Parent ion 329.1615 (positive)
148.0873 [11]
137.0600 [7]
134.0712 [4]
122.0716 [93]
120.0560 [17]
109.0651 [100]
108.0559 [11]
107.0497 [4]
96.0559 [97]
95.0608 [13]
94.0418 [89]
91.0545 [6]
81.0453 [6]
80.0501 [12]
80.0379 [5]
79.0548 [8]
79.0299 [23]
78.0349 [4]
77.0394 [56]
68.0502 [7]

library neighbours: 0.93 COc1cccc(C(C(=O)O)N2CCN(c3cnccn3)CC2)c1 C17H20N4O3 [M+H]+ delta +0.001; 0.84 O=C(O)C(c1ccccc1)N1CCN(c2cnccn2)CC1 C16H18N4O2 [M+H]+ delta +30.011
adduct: [M+H]+
formula: C17H20N4O3
precursor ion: C17H21N4O3+
rdbe: 10
smiles: COc1cccc(C(C(=O)O)N2CCN(c3ncccn3)CC2)c1
instrument: Bruker timsTOF Pro 2
collision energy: 60 eV
ccs: 179.3
